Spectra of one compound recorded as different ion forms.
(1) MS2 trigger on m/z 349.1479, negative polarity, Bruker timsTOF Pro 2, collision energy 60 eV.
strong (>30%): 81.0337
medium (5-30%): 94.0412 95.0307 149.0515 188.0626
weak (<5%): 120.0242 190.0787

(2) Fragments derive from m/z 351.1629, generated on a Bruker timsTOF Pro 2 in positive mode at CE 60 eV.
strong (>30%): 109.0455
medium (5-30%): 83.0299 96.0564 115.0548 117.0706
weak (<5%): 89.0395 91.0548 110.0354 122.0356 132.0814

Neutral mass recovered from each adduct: 350.1552 from 349.1479 as [M-H]-, 350.1556 from 351.1629 as [M+H]+.
- Which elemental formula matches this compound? C20H19FN4O
- Which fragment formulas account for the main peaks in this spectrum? from the [M+H]+ precursor, 109.0455 C7H6F+
- Molecular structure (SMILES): N(C(=O)Nc1ccnn1Cc1ccc(F)cc1)C1Cc2ccccc2C1
